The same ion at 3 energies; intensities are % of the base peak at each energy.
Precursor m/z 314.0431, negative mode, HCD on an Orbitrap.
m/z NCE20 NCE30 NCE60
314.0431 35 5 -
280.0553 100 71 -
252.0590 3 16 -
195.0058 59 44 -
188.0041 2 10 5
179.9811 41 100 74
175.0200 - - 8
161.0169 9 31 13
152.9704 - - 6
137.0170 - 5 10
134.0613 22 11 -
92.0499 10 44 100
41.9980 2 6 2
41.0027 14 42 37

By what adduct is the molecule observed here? [M-H]-
Fragment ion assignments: 195.0058 C8H7N2S2-, 179.9811 C7H4N2S2-, 134.0613 C8H8NO-, 92.0499 C6H6N-, 41.0027 C2HO-
Which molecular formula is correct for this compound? C15H13N3OS2
What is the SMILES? O=C(CSCc1ccc2nsnc2c1)Nc1ccccc1
